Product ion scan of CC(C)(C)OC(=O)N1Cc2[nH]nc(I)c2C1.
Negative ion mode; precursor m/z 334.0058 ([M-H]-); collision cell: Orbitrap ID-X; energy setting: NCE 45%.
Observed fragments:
strong (>30%): 233.9534 [C5H5IN3-] 126.9046 [I-]
medium (5-30%): 259.9328 [C6H3IN3O-] 41.9980 [CNO-]
weak (<5%): 334.0067 [C10H13IN3O2-] 277.9437 [C6H5IN3O2-] 206.9423 [C4H4IN2-] 205.9345 [C4H3IN2-] 133.0278 [C6H3N3O-]
